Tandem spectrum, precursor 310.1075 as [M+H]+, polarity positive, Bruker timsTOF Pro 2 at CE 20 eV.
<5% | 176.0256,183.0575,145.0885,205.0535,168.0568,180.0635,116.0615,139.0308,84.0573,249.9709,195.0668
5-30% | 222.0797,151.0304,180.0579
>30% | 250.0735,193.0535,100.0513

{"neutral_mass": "309.0993", "candidate_formulas": "C10H16F5NO4 (+0.9 ppm), C6H15F4N7OS (+2.4 ppm), C13H16ClN5O2 (+3.1 ppm), C18H16ClN3 (-9.9 ppm); 48 CHNOPSFCl formulas within 10 ppm", "formula": "C13H16ClN5O2", "name": "N-[1-(4-chlorophenyl)-1-methoxypropan-2-yl]-2-(1H-1,2,3,4-tetrazol-1-yl)acetamide", "smiles": "COC(c1ccc(Cl)cc1)C(C)NC(=O)Cn1cnnn1"}
